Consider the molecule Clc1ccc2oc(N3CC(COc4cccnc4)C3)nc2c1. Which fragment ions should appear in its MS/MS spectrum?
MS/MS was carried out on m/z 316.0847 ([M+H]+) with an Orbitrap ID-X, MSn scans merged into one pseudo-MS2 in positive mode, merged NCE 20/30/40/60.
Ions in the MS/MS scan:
strong (>30%): 133.0522 148.0756 181.0164 221.0477 316.0846
medium (5-30%): 96.0443 98.9996 104.0495 105.0573 136.0756 146.0600 299.0582
